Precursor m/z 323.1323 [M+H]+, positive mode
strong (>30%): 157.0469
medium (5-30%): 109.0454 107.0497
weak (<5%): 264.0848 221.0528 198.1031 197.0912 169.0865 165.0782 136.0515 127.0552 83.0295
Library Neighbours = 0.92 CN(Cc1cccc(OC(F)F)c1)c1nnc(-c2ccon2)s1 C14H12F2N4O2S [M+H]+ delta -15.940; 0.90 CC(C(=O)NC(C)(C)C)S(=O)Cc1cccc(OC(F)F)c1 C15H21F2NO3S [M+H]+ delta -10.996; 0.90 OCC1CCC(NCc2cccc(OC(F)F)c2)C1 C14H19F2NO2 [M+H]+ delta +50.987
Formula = C15H16F2N4O2
Fragments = 157.0469 C8H7F2O+; 107.0497 C7H7O+
Name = 6-({[3-(difluoromethoxy)phenyl]methyl}(methyl)amino)-N-methylpyridazine-3-carboxamide
Smiles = CNC(=O)c1ccc(N(C)Cc2cccc(OC(F)F)c2)nn1
Instrument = Bruker timsTOF Pro 2
Collision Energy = 40 eV
Ccs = 172.3
